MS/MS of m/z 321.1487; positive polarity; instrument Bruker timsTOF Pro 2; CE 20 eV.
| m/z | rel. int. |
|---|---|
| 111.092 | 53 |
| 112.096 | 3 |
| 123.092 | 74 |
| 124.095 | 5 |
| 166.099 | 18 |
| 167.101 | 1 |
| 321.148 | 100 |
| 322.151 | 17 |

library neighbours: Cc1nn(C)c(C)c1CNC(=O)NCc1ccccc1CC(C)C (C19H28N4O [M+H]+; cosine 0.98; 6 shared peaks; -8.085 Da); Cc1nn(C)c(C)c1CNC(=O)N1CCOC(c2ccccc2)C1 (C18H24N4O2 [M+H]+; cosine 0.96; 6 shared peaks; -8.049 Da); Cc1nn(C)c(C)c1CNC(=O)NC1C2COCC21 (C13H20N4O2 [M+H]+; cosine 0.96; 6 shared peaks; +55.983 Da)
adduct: [M+H]+
neutral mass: 320.1404
formula: C16H21ClN4O
fragments: 123.092 C7H11N2+, 111.092 C6H11N2+
smiles: Cc1nn(C)c(C)c1CNC(=O)NC(C)c1ccc(Cl)cc1
